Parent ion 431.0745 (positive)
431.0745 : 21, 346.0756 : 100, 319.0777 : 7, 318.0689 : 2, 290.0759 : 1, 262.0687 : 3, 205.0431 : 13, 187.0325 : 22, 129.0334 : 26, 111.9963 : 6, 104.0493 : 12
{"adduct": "[M+H]+", "neutral_mass": "430.0671", "candidate_formulas": "C21H14N6OS2 (+0.4 ppm), C16H15F5O8 (-3.5 ppm), C12H19F5N2O5S2 (+3.9 ppm), C13H19FN2O11S (-5.0 ppm); 168 CHNOPSFCl formulas within 5 ppm", "formula": "C21H14N6OS2", "smiles": "O=c1c(N=Nc2nccs2)c(-c2ccccc2)[nH]n1-c1nc(-c2ccccc2)cs1", "name": "BTSA1", "instrument": "Orbitrap ID-X", "collision_energy": "20% (normalized)"}
